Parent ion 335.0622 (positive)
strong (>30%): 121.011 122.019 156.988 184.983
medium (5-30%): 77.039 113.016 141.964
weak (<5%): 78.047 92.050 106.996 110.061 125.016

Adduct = [M+H]+
Formula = C16H15ClN2O2S
Fragments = 184.983 C8H6ClOS+, 156.988 C7H6ClS+, 141.964 C6H3ClS+, 122.019 C7H6S+, 121.011 C7H5S+, 92.050 C6H6N+, 77.039 C6H5+
Smiles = c1c(NC(C)=O)cccc1NC(=O)c1cc(SC)ccc1Cl
Instrument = Bruker timsTOF Pro 2
Collision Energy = 60 eV
Ccs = 187.3
